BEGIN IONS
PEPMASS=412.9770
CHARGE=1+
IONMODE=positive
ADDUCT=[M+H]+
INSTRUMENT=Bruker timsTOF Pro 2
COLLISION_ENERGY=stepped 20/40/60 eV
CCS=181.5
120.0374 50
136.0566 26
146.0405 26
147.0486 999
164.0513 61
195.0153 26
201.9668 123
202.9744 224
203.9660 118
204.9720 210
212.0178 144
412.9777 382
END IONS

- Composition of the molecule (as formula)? C16H11BrF2N2O2S
- Propose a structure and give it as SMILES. CN(c1ccc(Br)cc1F)S(=O)(=O)c1cnc2ccc(F)cc2c1
